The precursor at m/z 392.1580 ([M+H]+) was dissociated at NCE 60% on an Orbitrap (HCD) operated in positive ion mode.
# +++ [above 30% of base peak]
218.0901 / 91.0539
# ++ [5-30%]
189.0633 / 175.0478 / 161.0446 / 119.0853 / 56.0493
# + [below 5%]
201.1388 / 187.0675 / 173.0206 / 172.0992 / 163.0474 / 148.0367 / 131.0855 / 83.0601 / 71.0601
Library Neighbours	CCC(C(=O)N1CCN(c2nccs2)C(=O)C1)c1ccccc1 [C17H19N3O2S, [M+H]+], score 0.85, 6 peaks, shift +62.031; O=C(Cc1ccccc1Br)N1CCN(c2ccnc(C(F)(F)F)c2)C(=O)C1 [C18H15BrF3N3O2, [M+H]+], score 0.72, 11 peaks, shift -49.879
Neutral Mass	391.1508
Formula	C20H20F3N3O2
Smiles	CCC(C(=O)N1CCN(c2ccnc(C(F)(F)F)c2)C(=O)C1)c1ccccc1
